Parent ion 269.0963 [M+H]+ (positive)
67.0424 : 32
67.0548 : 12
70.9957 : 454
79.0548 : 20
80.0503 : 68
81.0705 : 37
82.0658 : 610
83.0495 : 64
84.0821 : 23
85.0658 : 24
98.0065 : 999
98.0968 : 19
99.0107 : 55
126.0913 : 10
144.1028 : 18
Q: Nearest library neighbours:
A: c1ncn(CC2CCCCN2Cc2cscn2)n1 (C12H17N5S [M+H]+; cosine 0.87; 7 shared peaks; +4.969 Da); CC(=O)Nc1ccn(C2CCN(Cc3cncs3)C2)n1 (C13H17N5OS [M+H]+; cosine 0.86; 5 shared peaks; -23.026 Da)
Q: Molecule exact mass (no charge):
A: 268.0882
Q: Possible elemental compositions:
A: C9H14F6O2 (-2.9 ppm), C10H21O4PS (-3.0 ppm), C12H16N2O3S (+3.2 ppm), C10H13FN6S (-6.0 ppm), C7H17ClN6OS (+6.4 ppm); 29 CHNOPSFCl formulas within 10 ppm
Q: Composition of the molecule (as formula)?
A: C12H16N2O3S
Q: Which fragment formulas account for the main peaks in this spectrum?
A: 98.0065 C4H4NS+; 83.0495 C5H7O+; 82.0658 C5H8N+; 81.0705 C6H9+; 80.0503 C5H6N+
Q: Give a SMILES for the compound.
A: O=C(O)CC1CCN(C(=O)Cc2cscn2)CC1
Q: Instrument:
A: Bruker timsTOF Pro 2
Q: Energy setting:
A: 60 eV
Q: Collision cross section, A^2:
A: 161.6
